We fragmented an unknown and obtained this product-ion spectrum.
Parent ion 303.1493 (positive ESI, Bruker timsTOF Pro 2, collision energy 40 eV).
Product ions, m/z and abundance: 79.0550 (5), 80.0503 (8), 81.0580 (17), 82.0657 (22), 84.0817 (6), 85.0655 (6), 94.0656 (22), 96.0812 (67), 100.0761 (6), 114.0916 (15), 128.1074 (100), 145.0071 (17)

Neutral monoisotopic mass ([M+H]+): 303.1493 - 1.0073 = 302.1420 Da
Formula: C12H22N4O3S, +2.5 ppm, RDBE 4 (one of 31 candidates at 10 ppm).
Assign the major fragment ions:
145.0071 C4H5N2O2S+, loss of C8H18N2O
128.1074 C7H14NO+, loss of C5H9N3O2S
114.0916 C6H12NO+, loss of C6H11N3O2S
96.0812 C6H10N+, loss of C6H13N3O3S
94.0656 C6H8N+, loss of C6H15N3O3S
82.0657 C5H8N+, loss of C7H15N3O3S
81.0580 C5H7N+, loss of C7H16N3O3S
Possible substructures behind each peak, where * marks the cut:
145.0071 *S(=O)(=O)c1cnn(C)c1
128.1074 *CC1CC(OC)CN1C
114.0916 *C1CC(OC)CN1C
96.0812 *CC1CC(*)CN1C
The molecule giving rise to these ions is C(C1CC(OC)CN1C)N(C)S(=O)(=O)c1cnn(C)c1 (C12H22N4O3S).
